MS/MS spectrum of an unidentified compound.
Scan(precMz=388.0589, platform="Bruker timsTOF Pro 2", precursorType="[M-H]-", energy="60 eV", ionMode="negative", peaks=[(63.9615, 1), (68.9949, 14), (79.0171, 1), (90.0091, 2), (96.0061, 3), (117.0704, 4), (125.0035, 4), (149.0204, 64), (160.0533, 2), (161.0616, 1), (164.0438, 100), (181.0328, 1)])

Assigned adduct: [M-H]-. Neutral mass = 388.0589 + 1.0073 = 389.0662 Da.
Of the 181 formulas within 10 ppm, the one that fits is C15H14F3N3O4S (+1.2 ppm, RDBE 9).
Identify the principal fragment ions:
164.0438 C5H5F3N3-, loss of C10H8O4S
117.0704 C9H9-, loss of C6H4F3N3O4S
68.9949 CF3-, loss of C14H13N3O4S
The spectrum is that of 7-{[1-methyl-3-(trifluoromethyl)-1H-pyrazol-4-yl]sulfamoyl}-2,3-dihydro-1H-indene-5-carboxylic acid, C15H14F3N3O4S, SMILES Cn1cc(NS(=O)(=O)c2cc(C(=O)O)cc3c2CCC3)c(C(F)(F)F)n1.
